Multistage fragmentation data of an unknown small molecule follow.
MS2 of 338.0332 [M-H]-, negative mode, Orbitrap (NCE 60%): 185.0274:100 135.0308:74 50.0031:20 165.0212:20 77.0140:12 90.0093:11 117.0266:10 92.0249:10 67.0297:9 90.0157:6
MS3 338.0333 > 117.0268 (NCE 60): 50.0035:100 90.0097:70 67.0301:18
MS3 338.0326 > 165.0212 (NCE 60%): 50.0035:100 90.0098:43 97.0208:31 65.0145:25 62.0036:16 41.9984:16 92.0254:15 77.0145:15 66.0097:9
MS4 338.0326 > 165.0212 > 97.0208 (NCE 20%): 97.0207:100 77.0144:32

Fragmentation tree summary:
C13H7F3N5OS- -(C9H4FN3OS)-> C4H3F2N2-
{"formula": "C13H8F3N5OS", "smiles": "O=C(Nc1nc(-c2ccc(F)cc2)ns1)c1ccn(C(F)F)n1"}
